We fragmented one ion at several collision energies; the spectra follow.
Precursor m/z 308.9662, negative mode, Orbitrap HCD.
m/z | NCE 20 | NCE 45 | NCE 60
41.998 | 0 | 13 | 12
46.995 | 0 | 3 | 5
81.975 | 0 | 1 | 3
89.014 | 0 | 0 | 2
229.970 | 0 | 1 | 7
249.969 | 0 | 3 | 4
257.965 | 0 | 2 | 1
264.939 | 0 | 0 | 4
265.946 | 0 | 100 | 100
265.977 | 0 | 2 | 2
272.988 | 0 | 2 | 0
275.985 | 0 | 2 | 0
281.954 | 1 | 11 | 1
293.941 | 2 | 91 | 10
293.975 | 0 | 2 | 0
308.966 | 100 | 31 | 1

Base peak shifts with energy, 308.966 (C13H7Cl2N2OS-) first, then 265.946 (C11H4Cl2N2S-) at the top of the ramp.
- Precursor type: [M-H]-
- Fragment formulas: 293.941 C12H4Cl2N2OS-, 281.954 C12H6Cl2NOS-, 265.946 C11H4Cl2N2S-, 41.998 CNO-
- Which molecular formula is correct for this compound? C13H8Cl2N2OS
- Can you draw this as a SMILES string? CSc1cc(-c2ccc(Cl)cc2Cl)[nH]c(=O)c1C#N
